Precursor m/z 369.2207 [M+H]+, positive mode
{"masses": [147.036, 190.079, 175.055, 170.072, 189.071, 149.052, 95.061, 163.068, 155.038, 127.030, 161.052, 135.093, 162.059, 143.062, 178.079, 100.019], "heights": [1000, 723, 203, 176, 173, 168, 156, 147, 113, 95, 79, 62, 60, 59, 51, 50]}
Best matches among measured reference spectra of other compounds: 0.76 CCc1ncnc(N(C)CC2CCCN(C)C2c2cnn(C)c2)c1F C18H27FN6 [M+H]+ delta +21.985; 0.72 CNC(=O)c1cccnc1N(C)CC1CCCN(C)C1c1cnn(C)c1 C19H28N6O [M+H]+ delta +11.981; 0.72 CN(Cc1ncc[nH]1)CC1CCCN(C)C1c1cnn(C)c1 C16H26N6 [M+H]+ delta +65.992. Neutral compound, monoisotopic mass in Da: 368.2125. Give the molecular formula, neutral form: C20H25FN6. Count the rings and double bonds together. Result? 11. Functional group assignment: tertiary amine; benzene ring; piperidine; pyrazole; pyrimidine; aryl fluoride. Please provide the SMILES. c12cccc(F)c1ncnc2N(C)CC1CCCN(C)C1c1cnn(C)c1. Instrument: Bruker timsTOF Pro 2. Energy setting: 60 eV. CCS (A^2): 187.5.
